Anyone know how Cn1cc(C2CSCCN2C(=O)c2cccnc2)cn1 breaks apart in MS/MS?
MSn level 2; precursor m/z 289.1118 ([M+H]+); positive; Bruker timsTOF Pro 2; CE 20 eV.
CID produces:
**major (above 30% of base peak)** 182.076 [C8H12N3S+]; 289.112 [C14H17N4OS+]
**moderate (5-30%)** 106.029 [C6H4NO+]; 108.045 [C6H6NO+]; 135.056 [C7H7N2O+]; 139.034 [C6H7N2S+]; 149.072 [C8H9N2O+]; 181.044 [C8H9N2OS+]; 188.083
**minor (below 5%)** 167.065 [C8H11N2S+]
